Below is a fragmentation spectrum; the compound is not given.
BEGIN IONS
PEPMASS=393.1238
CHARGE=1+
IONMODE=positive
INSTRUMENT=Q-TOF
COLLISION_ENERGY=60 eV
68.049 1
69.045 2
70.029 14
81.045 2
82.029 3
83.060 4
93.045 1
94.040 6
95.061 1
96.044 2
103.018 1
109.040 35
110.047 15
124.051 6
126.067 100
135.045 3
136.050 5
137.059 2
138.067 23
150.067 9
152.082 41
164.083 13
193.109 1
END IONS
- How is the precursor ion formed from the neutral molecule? [M+H]+
- Which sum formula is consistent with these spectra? C17H20N4O5S
- Structure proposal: COC(=O)c1cccc(S(=O)(=O)N2CCN(c3nccc(OC)n3)CC2)c1
- Molecule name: methyl 3-{[4-(4-methoxypyrimidin-2-yl)piperazin-1-yl]sulfonyl}benzoate
